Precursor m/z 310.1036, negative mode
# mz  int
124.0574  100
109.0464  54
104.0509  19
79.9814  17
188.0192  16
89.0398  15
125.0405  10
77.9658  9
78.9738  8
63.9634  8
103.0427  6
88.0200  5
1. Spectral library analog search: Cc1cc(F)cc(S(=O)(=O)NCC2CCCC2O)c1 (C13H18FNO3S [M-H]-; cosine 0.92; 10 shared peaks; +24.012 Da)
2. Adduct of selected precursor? [M-H]-
3. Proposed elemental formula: C14H18FN3O2S
4. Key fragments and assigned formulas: 109.0464 C7H6F-; 104.0509 C7H6N-; 79.9814 H2NO2S-
5. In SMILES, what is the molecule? c1c(C)cc(F)cc1S(=O)(=O)NC(C)(C)c1cnn(C)c1
6. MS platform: Bruker timsTOF Pro 2
7. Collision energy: 60 eV
8. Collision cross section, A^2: 170.1
